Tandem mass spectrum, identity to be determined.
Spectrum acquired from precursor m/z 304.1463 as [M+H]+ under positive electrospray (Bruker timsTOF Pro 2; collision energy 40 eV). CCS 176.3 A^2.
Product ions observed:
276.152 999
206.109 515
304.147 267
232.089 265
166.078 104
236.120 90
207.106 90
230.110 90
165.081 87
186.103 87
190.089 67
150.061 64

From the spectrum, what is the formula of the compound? C16H18FN3O2
Write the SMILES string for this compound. C1CCOC1C(=O)Nc1ccc(-n2nc(C)cc2C)c(F)c1
